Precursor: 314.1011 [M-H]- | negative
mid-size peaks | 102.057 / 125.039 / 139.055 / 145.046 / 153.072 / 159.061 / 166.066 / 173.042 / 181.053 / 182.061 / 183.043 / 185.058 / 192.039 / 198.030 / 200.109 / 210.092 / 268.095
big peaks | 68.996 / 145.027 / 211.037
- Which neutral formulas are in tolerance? C15H16F3NO3 (+0.5 ppm), C13H13N7O3 (+1.2 ppm), C11H18N5O4P (-4.0 ppm), C17H17NO5 (-7.3 ppm), C10H17N7O3S (-9.5 ppm); 46 CHNOPSFCl formulas within 10 ppm
- What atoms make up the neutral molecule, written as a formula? C15H16F3NO3
- Interpreted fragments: 268.095 C14H13F3NO-, 192.039 C11H6F2O-, 145.046 C10H6F-, 145.027 C7H4F3-, 68.996 CF3-
- Structure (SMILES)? c1cccc(C(F)(F)F)c1C1CC1C(=O)N(C)C(C)C(=O)O
- Record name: 2-(N-methyl-1-{2-[2-(trifluoromethyl)phenyl]cyclopropyl}formamido)propanoic acid
- MS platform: Bruker timsTOF Pro 2
- Energy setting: 40 eV
- Collision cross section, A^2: 169.3
